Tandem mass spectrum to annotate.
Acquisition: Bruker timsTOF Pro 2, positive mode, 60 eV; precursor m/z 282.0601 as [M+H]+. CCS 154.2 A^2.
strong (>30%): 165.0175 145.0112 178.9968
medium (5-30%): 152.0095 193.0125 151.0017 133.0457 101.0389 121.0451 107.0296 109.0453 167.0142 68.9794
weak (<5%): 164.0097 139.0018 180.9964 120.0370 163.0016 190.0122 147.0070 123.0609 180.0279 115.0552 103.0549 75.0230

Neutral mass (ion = [M+H]+): 282.0601 - 1.0073 = 281.0528 Da.
Candidates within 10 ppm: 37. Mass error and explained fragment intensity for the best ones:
C13H12FNO3S +2.2 ppm, 99%
C7H13FN5O2PS +5.9 ppm, 98%
C11H9F2N5S -6.6 ppm, 79%
On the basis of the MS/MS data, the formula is C13H12FNO3S (+2.2 ppm; 8 rings and double bonds).
Here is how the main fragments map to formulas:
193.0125 C10H6FOS+, loss of C3H7NO2
178.9968 C9H4FOS+, loss of C4H9NO2
165.0175 C9H6FS+, loss of C4H7NO3
164.0097 C9H5FS+, loss of C4H8NO3
152.0095 C8H5FS+, loss of C5H8NO3
151.0017 C8H4FS+, loss of C5H9NO3
109.0453 C7H6F+, loss of C6H7NO3S; fluorobenzyl
We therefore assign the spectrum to s1c(C(=O)OC)c(CNC(C)=O)c2c(F)cccc12, a compound of formula C13H12FNO3S.
